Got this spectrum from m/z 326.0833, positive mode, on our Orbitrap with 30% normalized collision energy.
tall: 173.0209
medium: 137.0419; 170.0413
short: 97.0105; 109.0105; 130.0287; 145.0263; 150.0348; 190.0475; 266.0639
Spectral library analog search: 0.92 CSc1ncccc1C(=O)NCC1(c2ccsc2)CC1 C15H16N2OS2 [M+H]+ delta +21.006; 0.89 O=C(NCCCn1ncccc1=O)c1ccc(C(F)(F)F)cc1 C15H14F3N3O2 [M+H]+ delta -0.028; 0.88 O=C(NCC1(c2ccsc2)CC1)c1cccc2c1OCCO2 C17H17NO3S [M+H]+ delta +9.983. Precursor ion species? [M+H]+. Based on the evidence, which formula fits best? C16H14F3NOS. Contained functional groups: amide, benzene ring, thiophene, trifluoromethyl. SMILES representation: O=C(NCC1(c2cccs2)CC1)c1ccccc1C(F)(F)F.
